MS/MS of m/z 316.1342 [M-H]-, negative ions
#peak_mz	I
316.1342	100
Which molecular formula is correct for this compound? C21H19NO2. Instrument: Orbitrap ID-X. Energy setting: 20% (normalized).
